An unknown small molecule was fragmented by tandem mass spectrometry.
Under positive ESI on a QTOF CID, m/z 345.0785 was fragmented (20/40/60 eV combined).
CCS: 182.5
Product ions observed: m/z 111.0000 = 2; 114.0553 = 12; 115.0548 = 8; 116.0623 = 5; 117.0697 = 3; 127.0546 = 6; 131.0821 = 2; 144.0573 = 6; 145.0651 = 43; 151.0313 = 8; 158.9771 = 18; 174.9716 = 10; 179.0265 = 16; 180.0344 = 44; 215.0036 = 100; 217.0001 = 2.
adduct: [M+H]+
neutral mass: 344.0694
fragments: 215.0036 C10H9Cl2O+, 179.0265 C10H8ClO+, 158.9771 C7H5Cl2+, 145.0651 C10H9O+, 114.0553 C5H8NO2+
formula: C15H18Cl2N2O3
groups: amide; benzene ring; aryl chloride
smiles: CCC(=O)NCC(=O)NC1CCCOc2c1ccc(Cl)c2Cl
name: N-{[(8,9-dichloro-2,3,4,5-tetrahydro-1-benzoxepin-5-yl)carbamoyl]methyl}propanamide
